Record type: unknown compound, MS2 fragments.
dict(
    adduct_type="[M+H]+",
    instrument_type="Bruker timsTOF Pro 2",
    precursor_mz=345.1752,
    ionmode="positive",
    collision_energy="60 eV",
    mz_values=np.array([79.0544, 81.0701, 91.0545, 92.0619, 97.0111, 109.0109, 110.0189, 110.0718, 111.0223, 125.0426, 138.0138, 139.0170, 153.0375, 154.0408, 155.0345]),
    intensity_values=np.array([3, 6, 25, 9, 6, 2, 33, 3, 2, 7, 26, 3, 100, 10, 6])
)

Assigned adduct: [M+H]+. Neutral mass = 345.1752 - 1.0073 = 344.1679 Da.
How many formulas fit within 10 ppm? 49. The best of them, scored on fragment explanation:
C16H29N2O2PS -2.4 ppm, 96%
C18H24N4OS +2.4 ppm, 100%
C17H29ClN2OS -2.9 ppm, 95%
C17H26ClFN2O2 +3.6 ppm, 95%
Most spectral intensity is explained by C18H24N4OS; it sits at +2.4 ppm with RDBE 9.
Diagnostic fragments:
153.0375 C8H9OS+, loss of C10H16N4
125.0426 C7H9S+, loss of C11H16N4O
110.0189 C6H6S+, loss of C12H19N4O
97.0111 C5H5S+, loss of C13H20N4O
Substructure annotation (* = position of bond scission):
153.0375 *C(=O)c1cc(C)c(CC)s1
125.0426 *c1cc(C)c(CC)s1
97.0111 *c1cc(C)c(*)s1
Final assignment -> N-[1-(5-ethyl-4-methylthiophene-2-carbonyl)piperidin-4-yl]-6-methylpyridazin-3-amine, C18H24N4OS, CCc1sc(C(=O)N2CCC(Nc3ccc(C)nn3)CC2)cc1C
